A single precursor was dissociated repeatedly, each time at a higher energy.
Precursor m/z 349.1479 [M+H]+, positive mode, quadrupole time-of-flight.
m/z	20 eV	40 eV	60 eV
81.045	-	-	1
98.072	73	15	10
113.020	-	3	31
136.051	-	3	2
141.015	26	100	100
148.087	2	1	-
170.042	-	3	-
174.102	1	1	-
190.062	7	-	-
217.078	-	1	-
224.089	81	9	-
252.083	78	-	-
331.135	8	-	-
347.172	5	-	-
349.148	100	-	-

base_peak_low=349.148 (C17H19F2N4O2+); base_peak_high=141.015 (C7H3F2O+)
Which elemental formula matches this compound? C17H18F2N4O2
Molecular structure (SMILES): Cn1ccc(NC(=O)C2CCN(C(=O)c3ccc(F)cc3F)CC2)n1
Putative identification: 1-(2,4-difluorobenzoyl)-N-(1-methyl-1H-pyrazol-3-yl)piperidine-4-carboxamide
